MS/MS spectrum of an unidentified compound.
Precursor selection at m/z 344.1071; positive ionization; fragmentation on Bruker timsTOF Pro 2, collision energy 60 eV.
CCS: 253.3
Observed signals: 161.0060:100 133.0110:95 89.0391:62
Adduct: [M+H]+
Formula: C17H17N3O3S
Smiles: COC1CC(c2nnc(C)o2)N(C(=O)c2csc3ccccc23)C1
